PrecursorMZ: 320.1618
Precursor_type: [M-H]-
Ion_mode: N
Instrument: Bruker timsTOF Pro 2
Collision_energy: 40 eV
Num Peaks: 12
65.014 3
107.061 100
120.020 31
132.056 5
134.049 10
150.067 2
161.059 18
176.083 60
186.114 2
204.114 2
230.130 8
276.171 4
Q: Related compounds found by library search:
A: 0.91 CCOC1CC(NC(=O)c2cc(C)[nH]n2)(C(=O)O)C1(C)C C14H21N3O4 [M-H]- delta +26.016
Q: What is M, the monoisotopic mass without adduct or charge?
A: 321.1689
Q: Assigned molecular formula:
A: C16H23N3O4
Q: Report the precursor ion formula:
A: C16H22N3O4-
Q: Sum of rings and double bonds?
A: 7
Q: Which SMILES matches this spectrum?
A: CCOC1CC(NC(=O)c2cc(C3CC3)[nH]n2)(C(=O)O)C1(C)C
